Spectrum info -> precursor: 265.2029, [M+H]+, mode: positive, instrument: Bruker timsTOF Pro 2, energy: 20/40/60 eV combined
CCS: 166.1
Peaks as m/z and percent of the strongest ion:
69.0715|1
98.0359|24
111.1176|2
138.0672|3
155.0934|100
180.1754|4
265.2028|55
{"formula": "C14H24N4O", "smiles": "C(C)C1CCC(N(Cc2nc(=O)[nH][nH]2)C2CC2)CC1", "name": "5-{[cyclopropyl(4-ethylcyclohexyl)amino]methyl}-2,3-dihydro-1H-1,2,4-triazol-3-one"}
